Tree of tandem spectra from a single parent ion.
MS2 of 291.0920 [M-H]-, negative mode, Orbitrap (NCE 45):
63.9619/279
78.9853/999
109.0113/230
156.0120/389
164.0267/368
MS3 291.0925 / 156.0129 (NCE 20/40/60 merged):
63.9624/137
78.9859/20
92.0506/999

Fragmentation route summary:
C13H15N4O2S-, minus C7H9N3 gives C6H6NO2S-
{"formula": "C13H16N4O2S", "smiles": "CCc1cc(NCc2ccc(S(C)(=O)=O)nc2)ncn1"}
